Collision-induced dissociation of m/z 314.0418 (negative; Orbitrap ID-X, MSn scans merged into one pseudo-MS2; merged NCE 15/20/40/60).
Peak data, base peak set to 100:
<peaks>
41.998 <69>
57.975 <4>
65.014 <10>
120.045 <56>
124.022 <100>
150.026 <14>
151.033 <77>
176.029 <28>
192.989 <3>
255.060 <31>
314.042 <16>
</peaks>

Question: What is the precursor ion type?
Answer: [M-H]-
Question: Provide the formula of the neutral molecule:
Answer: C15H13N3OS2
Question: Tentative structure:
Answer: C(=O)(NC(=S)Nc1sc(C)c(C)c1C#N)c1ccccc1
